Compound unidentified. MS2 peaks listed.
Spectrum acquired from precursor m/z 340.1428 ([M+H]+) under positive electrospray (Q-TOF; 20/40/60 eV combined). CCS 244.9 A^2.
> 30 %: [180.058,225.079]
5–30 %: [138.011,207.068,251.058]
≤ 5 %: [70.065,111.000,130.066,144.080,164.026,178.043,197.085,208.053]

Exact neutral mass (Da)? 339.1350
Formula, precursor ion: C16H23ClN3O3+
Exercise: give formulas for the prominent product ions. 251.058 C12H12ClN2O2+; 225.079 C11H14ClN2O+; 207.068 C11H12ClN2+; 180.058 C10H11ClN+; 138.011 C7H5ClN+
m/z 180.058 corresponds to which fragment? C10H11ClN+
Identify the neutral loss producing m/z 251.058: C4H11NO
Neutral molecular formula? C16H22ClN3O3
Note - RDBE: 7
What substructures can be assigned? lactam, alcohol, urea, benzene ring, aryl chloride
Propose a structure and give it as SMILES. C1(NC(=O)NC(CC)CO)CCCN(c2ccccc2Cl)C1=O
